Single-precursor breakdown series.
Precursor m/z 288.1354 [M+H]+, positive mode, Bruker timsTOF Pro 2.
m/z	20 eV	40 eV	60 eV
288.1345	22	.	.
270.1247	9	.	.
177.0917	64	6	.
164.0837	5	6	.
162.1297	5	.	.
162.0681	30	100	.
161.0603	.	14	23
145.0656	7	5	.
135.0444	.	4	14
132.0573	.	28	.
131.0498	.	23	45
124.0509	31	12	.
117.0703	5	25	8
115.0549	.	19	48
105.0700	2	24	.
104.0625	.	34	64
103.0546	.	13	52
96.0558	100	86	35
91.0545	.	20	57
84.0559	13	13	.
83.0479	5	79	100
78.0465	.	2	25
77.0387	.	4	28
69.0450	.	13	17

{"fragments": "177.0917 C11H13O2+; 161.0603 C10H9O2+; 135.0444 C8H7O2+; 131.0498 C9H7O+; 124.0509 C5H6N3O+; 117.0703 C9H9+; 115.0549 C9H7+; 105.0700 C8H9+", "formula": "C15H17N3O3", "smiles": "C=CCc1ccc(OCC(=O)Nc2cc[nH]n2)c(OC)c1", "name": "2-[2-methoxy-4-(prop-2-en-1-yl)phenoxy]-N-(1H-pyrazol-3-yl)acetamide"}
